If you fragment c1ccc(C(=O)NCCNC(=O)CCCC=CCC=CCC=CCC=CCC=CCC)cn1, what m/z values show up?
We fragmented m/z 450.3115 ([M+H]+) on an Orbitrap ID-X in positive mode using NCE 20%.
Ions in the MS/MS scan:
131.085 [3]
133.101 [3]
145.101 [3]
148.087 [6]
149.071 [100]
166.098 [98]
187.148 [3]
201.164 [6]
232.108 [6]
285.222 [4]
327.280 [3]
450.312 [10]
